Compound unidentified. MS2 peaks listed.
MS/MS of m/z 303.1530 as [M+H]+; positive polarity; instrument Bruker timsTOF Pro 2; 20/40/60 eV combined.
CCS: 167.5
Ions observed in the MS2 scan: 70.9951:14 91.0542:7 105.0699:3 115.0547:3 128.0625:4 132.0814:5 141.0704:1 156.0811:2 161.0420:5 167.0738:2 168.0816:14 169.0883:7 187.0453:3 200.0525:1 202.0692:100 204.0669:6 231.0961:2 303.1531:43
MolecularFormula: C17H22N2OS. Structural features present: secondary amine, benzene ring, thiazole. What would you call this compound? N-{[2-(2-phenylethyl)-1,3-thiazol-4-yl]methyl}oxan-4-amine. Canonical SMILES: c1ccc(CCc2nc(CNC3CCOCC3)cs2)cc1.
